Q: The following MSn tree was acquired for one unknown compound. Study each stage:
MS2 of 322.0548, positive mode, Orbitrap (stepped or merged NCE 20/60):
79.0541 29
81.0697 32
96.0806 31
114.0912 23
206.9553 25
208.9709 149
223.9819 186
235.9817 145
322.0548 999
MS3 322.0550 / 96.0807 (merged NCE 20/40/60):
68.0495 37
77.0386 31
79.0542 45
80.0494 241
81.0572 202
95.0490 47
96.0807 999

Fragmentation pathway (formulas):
C14H17BrN3O+, minus C8H7BrN2O gives C6H10N+
Adduct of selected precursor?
[M+H]+
Deduce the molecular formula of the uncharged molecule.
C14H16BrN3O
Please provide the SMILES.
c1cc2ncnc(N3CCCC(CO)C3)c2cc1Br
